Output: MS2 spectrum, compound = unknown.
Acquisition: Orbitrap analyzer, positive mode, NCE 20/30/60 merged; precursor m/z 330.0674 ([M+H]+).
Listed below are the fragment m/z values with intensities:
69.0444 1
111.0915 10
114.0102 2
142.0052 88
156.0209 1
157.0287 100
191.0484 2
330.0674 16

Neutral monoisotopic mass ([M+H]+): 330.0674 - 1.0073 = 329.0601 Da
Mass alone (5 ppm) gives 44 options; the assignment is C13H16ClN3O3S, error +0.1 ppm, RDBE 7.
Observed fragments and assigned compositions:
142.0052 C6H5ClNO+, loss of C7H12N2O2S
111.0915 C6H11N2+, loss of C7H6ClNO3S
We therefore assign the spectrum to O(C)c1ccc(NS(=O)(=O)c2cn(C(C)C)cn2)cc1Cl, a compound of formula C13H16ClN3O3S.
